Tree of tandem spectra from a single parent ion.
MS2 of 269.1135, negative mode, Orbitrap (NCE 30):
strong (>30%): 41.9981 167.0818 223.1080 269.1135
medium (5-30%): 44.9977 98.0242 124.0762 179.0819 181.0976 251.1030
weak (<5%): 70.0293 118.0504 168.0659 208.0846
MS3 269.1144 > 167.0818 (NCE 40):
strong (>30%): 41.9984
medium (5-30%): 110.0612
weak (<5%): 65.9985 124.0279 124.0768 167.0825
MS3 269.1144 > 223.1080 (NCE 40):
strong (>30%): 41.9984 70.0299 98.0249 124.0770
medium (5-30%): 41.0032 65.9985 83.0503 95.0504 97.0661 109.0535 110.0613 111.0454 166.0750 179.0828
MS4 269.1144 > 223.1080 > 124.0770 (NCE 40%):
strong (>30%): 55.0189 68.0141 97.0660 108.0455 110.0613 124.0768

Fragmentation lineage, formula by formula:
C12H17N2O5- -(C4H6O3)-> C8H11N2O2-
C12H17N2O5- -(CH2O2)-> C11H15N2O3- -(C4H5NO2)-> C7H10NO-
{"adduct": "[M-H]-", "formula": "C12H18N2O5", "smiles": "C(C)(O)(CNC(=O)c1c(C)noc1C(C)C)C(=O)O"}
